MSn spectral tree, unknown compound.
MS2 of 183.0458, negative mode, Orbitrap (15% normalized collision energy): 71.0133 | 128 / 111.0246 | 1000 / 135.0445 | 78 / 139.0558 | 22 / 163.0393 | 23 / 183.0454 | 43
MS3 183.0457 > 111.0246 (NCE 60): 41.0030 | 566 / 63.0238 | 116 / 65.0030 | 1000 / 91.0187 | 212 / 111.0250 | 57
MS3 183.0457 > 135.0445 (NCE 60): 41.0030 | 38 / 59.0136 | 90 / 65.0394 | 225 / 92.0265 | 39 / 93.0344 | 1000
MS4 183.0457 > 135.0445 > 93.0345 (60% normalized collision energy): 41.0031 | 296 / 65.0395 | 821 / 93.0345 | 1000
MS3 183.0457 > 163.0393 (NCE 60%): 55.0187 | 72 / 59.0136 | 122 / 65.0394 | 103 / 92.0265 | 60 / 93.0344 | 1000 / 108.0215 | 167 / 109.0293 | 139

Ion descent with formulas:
C9H8FO3- -(C3H4O2)-> C6H4FO-
C9H8FO3- -(CHFO)-> C8H7O2- -(C2H2O)-> C6H5O-
C9H8FO3- -(FH)-> C9H7O3-
- How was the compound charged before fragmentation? [M-H]-
- Which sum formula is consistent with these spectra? C9H9FO3
- SMILES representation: C(=O)(O)C(C)Oc1ccccc1F
- Compound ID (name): 2-(2-fluorophenoxy)propanoic acid
